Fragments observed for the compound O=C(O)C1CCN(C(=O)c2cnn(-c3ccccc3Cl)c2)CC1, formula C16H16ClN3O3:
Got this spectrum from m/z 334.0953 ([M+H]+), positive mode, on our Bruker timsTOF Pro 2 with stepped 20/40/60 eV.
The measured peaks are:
productMz 205.017, y 1.000; productMz 334.096, y 0.154; productMz 150.012, y 0.063; productMz 142.053, y 0.051; productMz 138.011, y 0.040; productMz 111.001, y 0.033; productMz 177.022, y 0.030; productMz 178.006, y 0.023
productMz 123.000, y 0.021
Ion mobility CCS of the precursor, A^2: 179.2
